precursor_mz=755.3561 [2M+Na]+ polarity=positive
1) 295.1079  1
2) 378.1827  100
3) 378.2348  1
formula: C16H26N6O2S
instrument: Bruker timsTOF Pro 2
collision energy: 20 eV
ccs: 281.0
